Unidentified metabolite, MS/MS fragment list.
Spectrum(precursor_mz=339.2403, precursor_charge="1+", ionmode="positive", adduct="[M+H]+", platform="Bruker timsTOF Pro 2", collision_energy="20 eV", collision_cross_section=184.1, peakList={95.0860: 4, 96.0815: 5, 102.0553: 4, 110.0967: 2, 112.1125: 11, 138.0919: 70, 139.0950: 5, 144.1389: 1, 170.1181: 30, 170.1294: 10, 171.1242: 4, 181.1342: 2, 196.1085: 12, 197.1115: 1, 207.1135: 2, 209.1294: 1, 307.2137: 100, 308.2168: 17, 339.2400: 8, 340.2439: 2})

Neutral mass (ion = [M+H]+): 339.2403 - 1.0073 = 338.2330 Da.
Mass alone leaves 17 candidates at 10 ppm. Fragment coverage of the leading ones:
C10H30N10OS +1.6 ppm, 47%
C17H30N4O3 +3.6 ppm, 89%
C10H27FN10O2 +8.2 ppm, 24%
C22H30N2O -8.2 ppm, 32%
Best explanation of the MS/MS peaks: C17H30N4O3 (+3.6 ppm, RDBE 5).
Fragment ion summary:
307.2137 C16H27N4O2+, loss of methanol (CH4O)
196.1085 C9H14N3O2+, loss of C8H17NO
170.1181 C9H16NO2+, loss of C8H15N3O
138.0919 C8H12NO+, loss of C9H19N3O2
112.1125 C7H14N+, loss of C10H17N3O3
The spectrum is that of N-[1-(3-tert-butyl-1,2,4-oxadiazol-5-yl)ethyl]-4-methoxy-4-methylazepane-1-carboxamide, C17H30N4O3, SMILES COC1(C)CCCN(C(=O)NC(C)c2nc(C(C)(C)C)no2)CC1.
